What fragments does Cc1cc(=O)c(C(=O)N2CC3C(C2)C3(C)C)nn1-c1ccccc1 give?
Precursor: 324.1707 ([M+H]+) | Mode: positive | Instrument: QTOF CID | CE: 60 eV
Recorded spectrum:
minor, ≤ 5 %: m/z 118.066 [C8H8N+] / 140.050 / 144.045
moderate, 5–30 %: m/z 77.039 [C6H5+] / 89.039 / 103.054 / 115.042 / 116.050 / 130.066 / 155.061 [C10H7N2+] / 156.069 [C10H8N2+]
major, > 30 %: m/z 142.053 [C9H6N2+] / 185.072 [C11H9N2O+]
